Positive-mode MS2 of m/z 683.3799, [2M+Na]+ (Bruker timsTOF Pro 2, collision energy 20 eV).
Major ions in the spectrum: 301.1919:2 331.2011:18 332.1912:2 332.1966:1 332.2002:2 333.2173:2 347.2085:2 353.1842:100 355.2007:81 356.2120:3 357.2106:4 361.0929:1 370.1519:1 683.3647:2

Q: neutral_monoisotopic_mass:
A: 330.1943
Q: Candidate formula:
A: C19H26N2O3
Q: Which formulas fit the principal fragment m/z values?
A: 353.1842 C19H26N2NaO3+
